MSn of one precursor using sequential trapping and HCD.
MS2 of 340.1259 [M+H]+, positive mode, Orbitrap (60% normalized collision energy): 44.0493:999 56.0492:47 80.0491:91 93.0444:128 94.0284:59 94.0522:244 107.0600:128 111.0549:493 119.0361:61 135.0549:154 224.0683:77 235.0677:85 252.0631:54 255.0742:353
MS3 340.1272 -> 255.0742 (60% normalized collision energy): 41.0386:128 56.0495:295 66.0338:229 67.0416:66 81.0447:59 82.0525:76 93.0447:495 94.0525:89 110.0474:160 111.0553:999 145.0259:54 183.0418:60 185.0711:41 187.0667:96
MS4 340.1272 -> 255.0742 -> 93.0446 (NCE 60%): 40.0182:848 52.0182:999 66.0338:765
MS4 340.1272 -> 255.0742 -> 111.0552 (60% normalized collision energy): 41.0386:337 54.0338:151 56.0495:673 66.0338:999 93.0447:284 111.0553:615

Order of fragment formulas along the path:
C16H17F3N3O2+ -(C4H7NO)-> C12H10F3N2O+ -(C7H5F3O)-> C5H5N2+
C16H17F3N3O2+ -(C4H7NO)-> C12H10F3N2O+ -(C7H3F3)-> C5H7N2O+
Formula: C16H16F3N3O2
Smiles: CC(N)CC(=O)Nc1ccc(Oc2ccc(C(F)(F)F)cc2)nc1
